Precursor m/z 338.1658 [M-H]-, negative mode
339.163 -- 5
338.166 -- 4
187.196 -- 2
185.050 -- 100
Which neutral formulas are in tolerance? C15H25N5O2S (+0.5 ppm), C23H21N3 (-1.4 ppm), C14H29NO6S (+4.5 ppm), C17H26ClN3O2 (+5.1 ppm); 30 CHNOPSFCl formulas within 10 ppm. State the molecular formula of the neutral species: C15H25N5O2S. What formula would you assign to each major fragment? 185.050 C6H9N4OS-. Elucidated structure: CC(Sc1nnnn1C1CCOCC1)C(=O)NC1CCCCC1. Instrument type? Bruker timsTOF Pro 2. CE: stepped 20/40/60 eV. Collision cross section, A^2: 176.4.
